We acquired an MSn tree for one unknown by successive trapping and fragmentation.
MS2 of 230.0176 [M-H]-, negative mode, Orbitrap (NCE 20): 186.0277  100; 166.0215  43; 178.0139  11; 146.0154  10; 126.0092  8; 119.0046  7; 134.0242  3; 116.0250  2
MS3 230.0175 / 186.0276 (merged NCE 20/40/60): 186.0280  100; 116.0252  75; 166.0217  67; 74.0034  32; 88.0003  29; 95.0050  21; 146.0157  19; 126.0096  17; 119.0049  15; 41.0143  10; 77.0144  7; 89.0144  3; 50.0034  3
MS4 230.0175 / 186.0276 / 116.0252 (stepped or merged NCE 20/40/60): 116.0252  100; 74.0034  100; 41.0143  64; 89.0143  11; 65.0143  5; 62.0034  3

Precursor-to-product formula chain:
C8H3F3N3O2-, minus CO2 gives C7H3F3N3-, minus CHF3 gives C6H2N3-
- Write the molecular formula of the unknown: C8H4F3N3O2
- Chemical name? 8-(trifluoromethyl)-[1,2,4]triazolo[4,3-a]pyridine-3-carboxylic acid
- Connectivity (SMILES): c1(C(=O)O)nnc2c(C(F)(F)F)cccn12
